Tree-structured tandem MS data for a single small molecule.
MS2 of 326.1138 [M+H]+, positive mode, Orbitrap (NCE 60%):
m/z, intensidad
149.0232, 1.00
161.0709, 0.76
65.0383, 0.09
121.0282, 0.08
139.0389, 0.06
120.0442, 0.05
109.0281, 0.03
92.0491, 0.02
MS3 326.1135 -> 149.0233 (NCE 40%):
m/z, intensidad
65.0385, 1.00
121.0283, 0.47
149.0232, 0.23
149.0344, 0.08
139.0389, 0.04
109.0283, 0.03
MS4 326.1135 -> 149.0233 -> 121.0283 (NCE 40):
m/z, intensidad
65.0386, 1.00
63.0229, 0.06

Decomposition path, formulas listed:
C17H16N3O4+ -(C9H11N3O)-> C8H5O3+ -(CO)-> C7H5O2+
Q: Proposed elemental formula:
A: C17H15N3O4
Q: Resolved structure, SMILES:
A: Cn1nc(CNC(=O)c2ccc3c(c2)OCO3)cc1-c1ccco1
